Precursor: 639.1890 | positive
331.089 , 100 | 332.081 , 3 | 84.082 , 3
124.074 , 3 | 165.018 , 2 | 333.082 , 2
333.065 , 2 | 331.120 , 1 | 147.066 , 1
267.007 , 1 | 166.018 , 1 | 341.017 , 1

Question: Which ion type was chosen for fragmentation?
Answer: [2M+Na]+
Question: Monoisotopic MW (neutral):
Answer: 308.0995
Question: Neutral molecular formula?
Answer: C15H17FN2O2S
Question: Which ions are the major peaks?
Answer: 84.082 C5H10N+
Question: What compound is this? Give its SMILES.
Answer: O=C(NCc1cc2cc(F)ccc2s1)NCC1(CO)CC1
Question: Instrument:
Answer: Bruker timsTOF Pro 2
Question: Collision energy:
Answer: 60 eV
Question: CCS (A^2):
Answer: 238.3
